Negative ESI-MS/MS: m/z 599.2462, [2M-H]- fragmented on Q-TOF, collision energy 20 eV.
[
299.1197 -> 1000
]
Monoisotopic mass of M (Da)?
300.1274
What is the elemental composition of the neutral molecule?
C17H17FN2O2
What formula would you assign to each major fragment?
299.1197 C17H16FN2O2-
